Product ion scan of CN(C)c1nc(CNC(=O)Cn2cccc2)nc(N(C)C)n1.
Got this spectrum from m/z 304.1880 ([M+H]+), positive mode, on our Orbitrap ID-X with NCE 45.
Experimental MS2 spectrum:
80.049:100.0; 108.044:24.0; 110.071:8.0; 168.124:6.0; 181.132:9.3; 195.135:3.8; 196.143:2.4; 197.151:55.8; 209.151:17.5; 223.130:8.6; 259.167:3.9; 304.188:14.6
